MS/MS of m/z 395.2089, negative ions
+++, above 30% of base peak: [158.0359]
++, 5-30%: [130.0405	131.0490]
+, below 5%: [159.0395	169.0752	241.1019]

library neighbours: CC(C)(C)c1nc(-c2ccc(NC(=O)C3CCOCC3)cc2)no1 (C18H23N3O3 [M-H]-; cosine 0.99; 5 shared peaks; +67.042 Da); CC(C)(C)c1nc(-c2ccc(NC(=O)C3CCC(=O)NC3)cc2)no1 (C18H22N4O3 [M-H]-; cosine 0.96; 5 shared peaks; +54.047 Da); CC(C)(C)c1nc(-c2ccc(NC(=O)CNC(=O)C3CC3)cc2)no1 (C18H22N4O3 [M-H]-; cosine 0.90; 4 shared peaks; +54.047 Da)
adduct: [M-H]-
formula: C22H28N4O3
smiles: c1(-c2ccc(NC(=O)C3CCN(C(=O)C4CC4)CC3)cc2)noc(C(C)(C)C)n1
instrument: Bruker timsTOF Pro 2
collision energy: 60 eV
ccs: 229.4
